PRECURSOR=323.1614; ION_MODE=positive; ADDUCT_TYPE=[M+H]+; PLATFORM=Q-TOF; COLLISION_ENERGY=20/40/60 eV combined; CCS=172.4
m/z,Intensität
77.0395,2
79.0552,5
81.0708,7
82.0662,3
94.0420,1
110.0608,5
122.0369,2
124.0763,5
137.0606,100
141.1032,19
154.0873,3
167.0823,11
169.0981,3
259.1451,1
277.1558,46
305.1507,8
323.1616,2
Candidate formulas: C16H22N2O5 (+3.9 ppm), C11H20F2N6O3 (-7.4 ppm), C11H22F4N2O4 (+7.9 ppm); 39 CHNOPSFCl formulas within 10 ppm
Neutral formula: C16H22N2O5
Proposed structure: CCc1oc(C(=O)N2CC(C(=O)NC)CCC2C(=O)O)cc1C
